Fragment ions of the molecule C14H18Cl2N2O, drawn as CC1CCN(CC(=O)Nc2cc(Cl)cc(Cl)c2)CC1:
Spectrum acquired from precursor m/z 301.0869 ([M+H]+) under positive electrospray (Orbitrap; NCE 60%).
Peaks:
strong (>30%): 70.065 [C4H8N+] 112.112 [C7H14N+]
medium (5-30%): 44.049 [C2H6N+] 69.070 [C5H9+]
